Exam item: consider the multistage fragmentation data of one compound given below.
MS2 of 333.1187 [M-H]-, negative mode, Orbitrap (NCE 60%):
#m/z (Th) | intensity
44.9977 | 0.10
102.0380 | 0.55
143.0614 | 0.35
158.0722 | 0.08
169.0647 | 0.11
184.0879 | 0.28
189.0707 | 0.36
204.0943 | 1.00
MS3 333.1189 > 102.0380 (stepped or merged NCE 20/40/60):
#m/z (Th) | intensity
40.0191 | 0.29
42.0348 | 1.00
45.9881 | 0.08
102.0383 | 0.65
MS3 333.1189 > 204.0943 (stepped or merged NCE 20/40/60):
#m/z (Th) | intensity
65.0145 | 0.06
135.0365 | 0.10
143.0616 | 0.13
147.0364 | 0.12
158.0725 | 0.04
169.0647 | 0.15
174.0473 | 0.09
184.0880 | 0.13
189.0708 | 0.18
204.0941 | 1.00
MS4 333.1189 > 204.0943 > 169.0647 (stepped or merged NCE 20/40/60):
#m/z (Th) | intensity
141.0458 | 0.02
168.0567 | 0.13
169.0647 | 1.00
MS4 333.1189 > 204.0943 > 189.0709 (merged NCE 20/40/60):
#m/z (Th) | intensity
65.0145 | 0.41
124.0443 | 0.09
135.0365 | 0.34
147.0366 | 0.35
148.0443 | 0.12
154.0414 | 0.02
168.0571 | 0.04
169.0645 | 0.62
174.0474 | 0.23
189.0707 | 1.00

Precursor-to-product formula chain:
C16H18FN4OS- -(C12H10FN3O)-> C4H8NS-
C16H18FN4OS- -(C5H7NOS)-> C11H11FN3- -(CH4F)-> C10H7N3-
C16H18FN4OS- -(C5H7NOS)-> C11H11FN3- -(CH3)-> C10H8FN3-
Q: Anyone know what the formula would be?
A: C16H19FN4OS
Q: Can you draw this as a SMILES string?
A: Cc1cc(C)n(-c2ccc(NC(=O)N3CCSCC3)cc2F)n1
